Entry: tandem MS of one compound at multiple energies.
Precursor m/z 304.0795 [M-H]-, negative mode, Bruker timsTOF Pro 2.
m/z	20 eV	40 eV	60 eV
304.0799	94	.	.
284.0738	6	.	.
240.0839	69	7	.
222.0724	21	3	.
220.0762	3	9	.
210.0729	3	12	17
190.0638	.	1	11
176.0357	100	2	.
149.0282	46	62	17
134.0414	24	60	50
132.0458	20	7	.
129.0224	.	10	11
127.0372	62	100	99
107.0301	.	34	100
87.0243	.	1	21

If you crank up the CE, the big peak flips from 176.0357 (C9H6NO3-) to 107.0301 (C7H4F-).
Note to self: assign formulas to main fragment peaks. 222.0724 C15H9FN-; 210.0729 C14H9FN-; 176.0357 C9H6NO3-; 149.0282 C8H4FNO-; 134.0414 C8H5FN-; 132.0458 C8H6NO-; 129.0224 C8H3NO-; 127.0372 C7H5F2-
Candidate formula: C16H13F2NO3
Compound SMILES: O=C(Cc1cc(F)ccc1F)NCc1cccc(C(=O)O)c1
